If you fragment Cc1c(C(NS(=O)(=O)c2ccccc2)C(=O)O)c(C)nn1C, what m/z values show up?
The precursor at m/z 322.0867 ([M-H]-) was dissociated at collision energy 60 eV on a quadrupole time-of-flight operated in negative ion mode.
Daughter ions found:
minor, up to 5% at m/z 77.9655.
moderate, 5 to 30% at m/z 63.9630,78.9734,79.9812.
major, over 30% at m/z 77.0400,92.0507,93.0345,141.0015,156.0117.
CCS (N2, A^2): 171.0
